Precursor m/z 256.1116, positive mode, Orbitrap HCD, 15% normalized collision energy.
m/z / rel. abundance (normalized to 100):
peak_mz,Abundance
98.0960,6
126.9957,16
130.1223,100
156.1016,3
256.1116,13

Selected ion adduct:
[M+H]+
Theoretical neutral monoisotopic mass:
255.1041
Neutral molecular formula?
C11H17N3O2S
Unsaturation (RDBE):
5
Best-matching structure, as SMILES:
n1ccsc1NC(=O)N1CCCC(OC)CC1
